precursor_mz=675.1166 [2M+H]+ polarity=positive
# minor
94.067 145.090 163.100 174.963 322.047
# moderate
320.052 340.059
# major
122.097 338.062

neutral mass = 337.0539
formula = C16H16ClNO3S
fragments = 338.062 C16H17ClNO3S+, 122.097 C8H12N+
groups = amide; sulfone; benzene ring; aryl chloride
smiles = CCc1ccc(NC(=O)CS(=O)(=O)c2ccc(Cl)cc2)cc1
instrument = Bruker timsTOF Pro 2
collision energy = 40 eV
ccs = 253.2
